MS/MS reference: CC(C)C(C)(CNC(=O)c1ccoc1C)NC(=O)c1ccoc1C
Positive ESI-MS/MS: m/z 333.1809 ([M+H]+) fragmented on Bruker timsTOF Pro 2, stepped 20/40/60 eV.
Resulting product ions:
'83.0489','0.02' = C5H7O+ | '83.0852','0.02' = C6H11+ | '109.0287','1.00' = C6H5O2+ | '126.0552','0.10' = C6H8NO2+
'138.0551','0.09' = C7H8NO2+ | '207.1496','0.18' = C12H19N2O+ | '208.1354','0.26' = C12H18NO2+ | '315.1697','0.02' = C18H23N2O3+
'333.1806','0.05' = C18H25N2O4+
CCS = 179.7
